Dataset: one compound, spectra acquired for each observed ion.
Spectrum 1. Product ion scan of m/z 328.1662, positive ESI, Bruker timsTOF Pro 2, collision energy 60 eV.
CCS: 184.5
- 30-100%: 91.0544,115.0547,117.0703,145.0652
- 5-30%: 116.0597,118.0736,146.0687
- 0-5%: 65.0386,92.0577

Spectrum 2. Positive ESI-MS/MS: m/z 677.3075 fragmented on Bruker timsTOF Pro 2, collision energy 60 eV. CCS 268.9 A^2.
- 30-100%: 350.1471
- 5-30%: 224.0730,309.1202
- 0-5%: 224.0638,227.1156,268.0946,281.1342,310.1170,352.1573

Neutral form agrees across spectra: 327.1589 from 328.1662 as [M+H]+, 327.1591 from 677.3075 as [2M+Na]+.
Anyone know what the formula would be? C18H21N3O3. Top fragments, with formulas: from the [2M+Na]+ precursor, 350.1471 C18H21N3NaO3+; 227.1156 C12H16N2NaO+. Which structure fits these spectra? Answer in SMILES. Cc1noc(C)c1N(C)C(=O)CNC(=O)c1ccc2c(c1)CCC2.
